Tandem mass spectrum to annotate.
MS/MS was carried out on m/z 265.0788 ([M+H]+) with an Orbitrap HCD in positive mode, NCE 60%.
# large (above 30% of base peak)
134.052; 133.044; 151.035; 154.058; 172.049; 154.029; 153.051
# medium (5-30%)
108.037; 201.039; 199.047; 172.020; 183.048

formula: C10H11F3N2O3
smiles: CC(N)(c1cc([N+](=O)[O-])ccc1F)C(F)(F)CO
